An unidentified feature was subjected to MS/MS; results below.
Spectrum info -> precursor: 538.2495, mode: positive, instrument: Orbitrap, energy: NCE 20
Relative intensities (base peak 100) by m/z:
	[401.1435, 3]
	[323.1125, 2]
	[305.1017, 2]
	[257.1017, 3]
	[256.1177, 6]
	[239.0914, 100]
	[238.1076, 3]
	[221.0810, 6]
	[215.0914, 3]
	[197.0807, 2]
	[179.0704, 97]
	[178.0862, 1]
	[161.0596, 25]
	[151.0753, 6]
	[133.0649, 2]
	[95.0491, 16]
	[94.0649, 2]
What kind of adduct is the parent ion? [M+NH4]+
From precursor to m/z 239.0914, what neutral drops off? C11H25NO8
What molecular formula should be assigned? C23H36O13
Substructures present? ester; alcohol; glycoside
SMILES: CC(=O)OCC1(O)C(O)CC2C(COC3OC(CO)C(O)C(O)C3O)=COC(OC(=O)CC(C)C)C21
